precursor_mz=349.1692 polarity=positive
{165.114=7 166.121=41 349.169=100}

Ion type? [M+H]+
Neutral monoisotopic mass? 348.1620
What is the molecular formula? C17H24N4O2S
Which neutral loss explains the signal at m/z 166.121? C9H11O2S
Inferred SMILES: Cc1cc(C)c(S(=O)(=O)Nc2c(C)nc(N(C)C)nc2C)cc1C
Which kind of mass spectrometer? Orbitrap ID-X
Energy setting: NCE 20
